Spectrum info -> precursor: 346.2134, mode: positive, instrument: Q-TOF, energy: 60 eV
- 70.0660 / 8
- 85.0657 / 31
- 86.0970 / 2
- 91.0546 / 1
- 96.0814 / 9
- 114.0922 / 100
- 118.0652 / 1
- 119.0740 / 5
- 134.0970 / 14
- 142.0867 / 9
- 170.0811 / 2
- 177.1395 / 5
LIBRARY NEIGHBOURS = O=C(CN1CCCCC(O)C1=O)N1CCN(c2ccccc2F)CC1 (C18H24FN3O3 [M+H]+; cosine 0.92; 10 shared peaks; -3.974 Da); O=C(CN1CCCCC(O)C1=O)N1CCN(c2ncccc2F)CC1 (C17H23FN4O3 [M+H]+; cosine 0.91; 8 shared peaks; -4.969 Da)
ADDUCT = [M+H]+
NEUTRAL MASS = 345.2052
FORMULA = C19H27N3O3
GROUPS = amide; lactam; alcohol; aniline nitrogen; benzene ring; piperazine
SMILES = Cc1cccc(N2CCN(C(=O)CN3CCCCC(O)C3=O)CC2)c1
